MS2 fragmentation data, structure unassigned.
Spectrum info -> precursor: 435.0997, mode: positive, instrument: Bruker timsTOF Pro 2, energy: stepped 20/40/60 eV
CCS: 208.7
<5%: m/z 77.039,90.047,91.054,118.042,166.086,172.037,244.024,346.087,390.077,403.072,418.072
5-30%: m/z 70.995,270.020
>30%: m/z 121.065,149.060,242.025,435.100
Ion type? [M+H]+
Give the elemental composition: C21H17F3N2O3S
Moieties: ester, amide, methoxy, benzene ring, thiazole, trifluoromethyl
Report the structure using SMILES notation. COC(=O)c1ccc(CNC(=O)Cc2csc(-c3ccc(C(F)(F)F)cc3)n2)cc1
Proper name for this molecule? methyl 4-[(2-{2-[4-(trifluoromethyl)phenyl]-1,3-thiazol-4-yl}acetamido)methyl]benzoate
